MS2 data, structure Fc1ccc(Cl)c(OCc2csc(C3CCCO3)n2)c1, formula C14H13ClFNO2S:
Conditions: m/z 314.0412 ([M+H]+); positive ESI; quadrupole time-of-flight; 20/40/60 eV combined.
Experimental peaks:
Tall, > 30 % at m/z 71.0494,150.0375,168.0483.
Medium, 5–30 % at m/z 314.0418.
Short, ≤ 5 % at m/z 70.9953,99.0137,113.0296,138.0377.
